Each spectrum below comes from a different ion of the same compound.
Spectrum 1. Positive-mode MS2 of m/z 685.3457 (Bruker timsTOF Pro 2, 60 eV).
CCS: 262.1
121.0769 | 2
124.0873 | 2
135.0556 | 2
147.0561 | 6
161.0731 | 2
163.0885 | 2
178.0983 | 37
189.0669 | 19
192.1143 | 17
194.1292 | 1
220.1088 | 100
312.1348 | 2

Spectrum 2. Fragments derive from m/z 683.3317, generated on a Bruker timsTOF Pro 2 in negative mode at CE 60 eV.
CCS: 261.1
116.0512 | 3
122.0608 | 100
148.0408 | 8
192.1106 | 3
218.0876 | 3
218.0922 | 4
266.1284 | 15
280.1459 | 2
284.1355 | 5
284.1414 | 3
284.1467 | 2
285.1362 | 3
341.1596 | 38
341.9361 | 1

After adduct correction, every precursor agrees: 342.1692 from 685.3457 as [2M+H]+; 342.1695 from 683.3317 as [2M-H]-.
1. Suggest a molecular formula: C18H22N4O3
2. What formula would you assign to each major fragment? from the [2M-H]- precursor, 266.1284 C16H16N3O-; 218.0922 C11H12N3O2-; 148.0408 C8H6NO2-; 122.0608 C7H8NO-
3. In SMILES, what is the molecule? O=C1CCC(C(=O)Nc2cc(C)ccc2O)C(c2cnn(C)c2)N1C
